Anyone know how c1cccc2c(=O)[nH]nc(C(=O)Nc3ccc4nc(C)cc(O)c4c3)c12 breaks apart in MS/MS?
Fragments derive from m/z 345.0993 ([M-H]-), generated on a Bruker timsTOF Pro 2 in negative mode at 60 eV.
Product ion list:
[(199.052 999)|(145.042 449)|(173.071 405)|(172.065 313)|(171.056 120)|(102.034 113)|(145.050 59)|(156.044 56)|(127.029 50)|(184.027 46)|(128.051 44)|(128.046 33)|(117.047 26)|(159.055 23)]
Collision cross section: 188.6
